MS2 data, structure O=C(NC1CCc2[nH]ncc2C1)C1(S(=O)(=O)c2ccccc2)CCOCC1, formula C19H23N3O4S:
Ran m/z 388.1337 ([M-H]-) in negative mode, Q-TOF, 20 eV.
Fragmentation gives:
STRONG, above 30% of base peak:
212.1195 [C13H14N3-], 225.0601 [C11H13O3S-]
MEDIUM, 5-30%:
162.0671 [C8H8N3O-], 324.1728, 141.0020 [C6H5O2S-]
WEAK, below 5%:
388.1346 [C19H22N3O4S-]
